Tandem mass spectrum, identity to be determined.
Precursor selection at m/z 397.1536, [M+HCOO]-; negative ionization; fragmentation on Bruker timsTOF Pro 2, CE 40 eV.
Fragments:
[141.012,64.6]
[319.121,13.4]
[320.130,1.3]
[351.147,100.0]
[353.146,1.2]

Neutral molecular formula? C18H25ClN2O3
Which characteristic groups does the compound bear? amide; methoxy; tertiary amine; benzene ring; pyrrolidine; aryl chloride
Annotated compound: 4-chloro-3-methoxy-N-[(1R,2S)-2-(3-methoxypyrrolidin-1-yl)cyclopentyl]benzamide
Give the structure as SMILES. COc1cc(C(=O)NC2CCCC2N2CCC(OC)C2)ccc1Cl
